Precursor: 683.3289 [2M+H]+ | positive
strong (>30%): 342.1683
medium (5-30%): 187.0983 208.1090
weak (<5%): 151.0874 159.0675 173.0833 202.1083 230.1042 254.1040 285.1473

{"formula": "C16H19N7O2", "fragments": "342.1683 C16H20N7O2+; 208.1090 C10H14N3O2+; 187.0983 C10H11N4+; 159.0675 C8H7N4+", "smiles": "Cn1c(N2CCC(Nc3ncnn4cccc34)C2)cc(=O)n(C)c1=O", "instrument": "Bruker timsTOF Pro 2", "collision_energy": "stepped 20/40/60 eV", "ccs": "235.4"}
